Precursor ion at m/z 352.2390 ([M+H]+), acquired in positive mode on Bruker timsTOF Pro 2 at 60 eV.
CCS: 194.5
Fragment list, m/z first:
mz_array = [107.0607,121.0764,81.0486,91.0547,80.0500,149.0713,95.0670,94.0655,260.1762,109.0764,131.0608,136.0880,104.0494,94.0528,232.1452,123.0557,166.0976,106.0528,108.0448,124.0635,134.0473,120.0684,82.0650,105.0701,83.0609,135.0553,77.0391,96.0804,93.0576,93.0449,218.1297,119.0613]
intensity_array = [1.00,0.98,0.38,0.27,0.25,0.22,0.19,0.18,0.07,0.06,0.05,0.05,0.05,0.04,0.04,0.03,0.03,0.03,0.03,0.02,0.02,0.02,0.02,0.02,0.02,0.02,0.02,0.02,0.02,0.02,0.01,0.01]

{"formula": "C22H29N3O", "smiles": "Cn1cncc1C1CC1C(=O)NCC1(Cc2ccccc2)CCCCC1"}
